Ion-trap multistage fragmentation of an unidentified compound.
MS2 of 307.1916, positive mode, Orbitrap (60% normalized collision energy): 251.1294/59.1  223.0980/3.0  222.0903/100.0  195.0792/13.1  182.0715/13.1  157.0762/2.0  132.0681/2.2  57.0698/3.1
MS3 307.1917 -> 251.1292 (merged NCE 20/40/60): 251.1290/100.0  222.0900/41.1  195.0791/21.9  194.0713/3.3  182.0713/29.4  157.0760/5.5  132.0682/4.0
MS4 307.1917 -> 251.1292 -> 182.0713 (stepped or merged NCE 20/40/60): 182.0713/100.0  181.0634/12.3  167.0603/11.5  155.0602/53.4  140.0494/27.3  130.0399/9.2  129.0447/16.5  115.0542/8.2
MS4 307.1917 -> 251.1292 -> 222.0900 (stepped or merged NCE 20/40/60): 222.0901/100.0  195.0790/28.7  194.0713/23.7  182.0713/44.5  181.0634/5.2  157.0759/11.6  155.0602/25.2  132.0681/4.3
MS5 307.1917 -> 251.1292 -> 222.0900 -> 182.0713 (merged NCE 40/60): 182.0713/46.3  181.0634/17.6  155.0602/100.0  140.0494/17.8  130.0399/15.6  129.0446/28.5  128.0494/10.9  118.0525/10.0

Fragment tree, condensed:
C19H23N4+ -(C4H8)-> C15H15N4+ -(C2H5)-> C13H10N4+ -(C2H2N)-> C11H8N3+
{"adduct": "[M+H]+", "formula": "C19H22N4", "smiles": "CCCc1cc(NC(C)CC)n2c(nc3ccccc32)c1C#N"}
